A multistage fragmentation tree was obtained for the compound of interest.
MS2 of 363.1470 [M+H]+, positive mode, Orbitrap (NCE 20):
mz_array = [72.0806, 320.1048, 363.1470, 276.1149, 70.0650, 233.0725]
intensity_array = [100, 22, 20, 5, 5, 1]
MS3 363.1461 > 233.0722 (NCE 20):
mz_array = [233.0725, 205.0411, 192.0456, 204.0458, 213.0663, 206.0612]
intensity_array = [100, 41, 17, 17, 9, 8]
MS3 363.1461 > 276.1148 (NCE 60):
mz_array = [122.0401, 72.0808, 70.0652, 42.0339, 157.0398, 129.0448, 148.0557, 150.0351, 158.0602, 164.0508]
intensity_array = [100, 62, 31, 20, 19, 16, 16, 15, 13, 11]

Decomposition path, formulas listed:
C17H20FN4O4+ -(C5H10N2O2)-> C12H10FN2O2+
C17H20FN4O4+ -(C3H5NO2)-> C14H15FN3O2+
FORMULA	C17H19FN4O4
CLASS	Quinoline carboxylic acids
SMILES	CN1CCN(c2c(F)cc3c(=O)c(C(=O)O)cn4c3c2OCN4C)CC1
NAME	Marbofloxacin
